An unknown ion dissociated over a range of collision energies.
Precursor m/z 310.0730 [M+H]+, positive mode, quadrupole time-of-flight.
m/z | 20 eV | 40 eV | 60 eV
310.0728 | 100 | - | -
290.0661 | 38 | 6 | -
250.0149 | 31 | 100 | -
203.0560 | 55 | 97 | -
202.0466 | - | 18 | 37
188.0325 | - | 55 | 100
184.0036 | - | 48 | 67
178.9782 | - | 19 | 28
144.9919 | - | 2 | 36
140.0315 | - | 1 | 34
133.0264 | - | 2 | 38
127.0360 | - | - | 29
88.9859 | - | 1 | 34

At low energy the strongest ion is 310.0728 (C12H15F3NO3S+), but at high energy 188.0325 (C8H5F3NO+) outgrows it.
Neutral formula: C12H14F3NO3S. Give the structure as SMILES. c1ccc(C(F)(F)F)c2c1N(S(=O)(=O)CCC)CCO2.
